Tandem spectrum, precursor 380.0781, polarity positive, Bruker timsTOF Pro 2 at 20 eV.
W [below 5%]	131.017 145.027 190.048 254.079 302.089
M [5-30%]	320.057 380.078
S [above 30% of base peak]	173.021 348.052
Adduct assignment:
[M+H]+
Candidate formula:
C15H16F3NO5S
Which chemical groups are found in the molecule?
ester, amide, methoxy, benzene ring, trifluoromethyl
Assigned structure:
COC(=O)C1(NC(=O)c2ccc(C(F)(F)F)cc2)CCS(=O)(=O)CC1
